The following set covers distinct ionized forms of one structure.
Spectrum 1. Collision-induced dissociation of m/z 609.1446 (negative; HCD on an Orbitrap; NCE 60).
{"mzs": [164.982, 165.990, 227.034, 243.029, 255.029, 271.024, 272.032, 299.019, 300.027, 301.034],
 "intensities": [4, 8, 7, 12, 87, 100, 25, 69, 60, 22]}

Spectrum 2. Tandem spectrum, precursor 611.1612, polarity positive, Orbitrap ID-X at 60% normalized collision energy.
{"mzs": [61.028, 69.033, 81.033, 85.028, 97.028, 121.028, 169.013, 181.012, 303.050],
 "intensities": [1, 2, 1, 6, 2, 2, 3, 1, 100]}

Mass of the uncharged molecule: 610.1519 from 609.1446 as [M-H]-; 610.1539 from 611.1612 as [M+H]+.
1. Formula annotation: C27H30O16
2. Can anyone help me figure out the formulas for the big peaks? from the [M-H]- precursor, 300.027 C15H8O7-; 299.019 C15H7O7-; 272.032 C14H8O6-; 271.024 C14H7O6-; 255.029 C14H7O5-
3. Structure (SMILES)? c1(-c2oc3c(O)c(OC4OC(C)C(O)C(O)C4O)cc(O)c3c(=O)c2OC2OC(CO)C(O)C(O)C2O)ccc(O)cc1
4. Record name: Sinocrassoside C1
5. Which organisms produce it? Sinocrassula indica, Sedum sarmentosum
